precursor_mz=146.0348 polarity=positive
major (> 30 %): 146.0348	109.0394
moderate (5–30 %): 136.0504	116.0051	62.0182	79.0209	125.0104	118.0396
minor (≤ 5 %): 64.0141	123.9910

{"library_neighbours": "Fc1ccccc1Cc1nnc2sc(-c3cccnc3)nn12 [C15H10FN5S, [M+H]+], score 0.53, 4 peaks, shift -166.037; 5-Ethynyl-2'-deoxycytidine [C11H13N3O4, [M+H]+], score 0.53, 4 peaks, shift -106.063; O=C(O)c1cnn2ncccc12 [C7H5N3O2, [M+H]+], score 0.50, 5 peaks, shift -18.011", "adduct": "[M+H-H2O]+", "candidate_formulas": "C7H5N3O2 (-0.5 ppm)", "formula": "C7H5N3O2", "instrument": "Orbitrap ID-X", "collision_energy": "NCE 20%"}
